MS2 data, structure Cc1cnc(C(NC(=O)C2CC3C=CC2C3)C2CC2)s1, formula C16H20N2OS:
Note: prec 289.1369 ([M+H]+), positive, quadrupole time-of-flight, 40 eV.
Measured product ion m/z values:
	73.011[2]
	77.039[4]
	79.054[2]
	91.055[4]
	93.071[11]
	112.022[6]
	119.074[3]
	137.030[27]
	150.038[41]
	152.054[100]
	154.050[5]
Collision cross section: 166.8
